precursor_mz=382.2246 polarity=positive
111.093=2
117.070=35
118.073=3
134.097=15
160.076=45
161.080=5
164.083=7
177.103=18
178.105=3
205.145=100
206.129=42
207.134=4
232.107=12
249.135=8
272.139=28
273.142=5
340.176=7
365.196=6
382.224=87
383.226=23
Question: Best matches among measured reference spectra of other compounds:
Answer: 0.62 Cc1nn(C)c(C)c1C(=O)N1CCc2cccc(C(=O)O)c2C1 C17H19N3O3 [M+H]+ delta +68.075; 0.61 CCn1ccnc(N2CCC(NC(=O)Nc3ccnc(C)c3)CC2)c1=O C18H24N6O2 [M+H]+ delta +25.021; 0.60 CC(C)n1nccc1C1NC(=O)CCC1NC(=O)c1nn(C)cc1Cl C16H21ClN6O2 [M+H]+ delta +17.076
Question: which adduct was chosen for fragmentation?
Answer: [M+H]+
Question: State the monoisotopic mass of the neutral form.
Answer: 381.2165
Question: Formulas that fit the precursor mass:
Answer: C21H27N5O2 (+2.2 ppm), C16H28ClN9 (+4.5 ppm), C18H33F2NO3S (+6.3 ppm), C16H25F2N9 (-7.3 ppm), C26H27N3 (-8.3 ppm); 36 CHNOPSFCl formulas within 10 ppm
Question: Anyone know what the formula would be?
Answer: C21H27N5O2
Question: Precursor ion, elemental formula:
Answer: C21H28N5O2+
Question: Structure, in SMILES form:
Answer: c1cnn(C(C)C)c1C1NC(=O)CCC1NC(=O)N1Cc2ccccc2C1C
Question: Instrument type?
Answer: Bruker timsTOF Pro 2
Question: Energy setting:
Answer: 20 eV
Question: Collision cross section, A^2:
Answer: 198.8
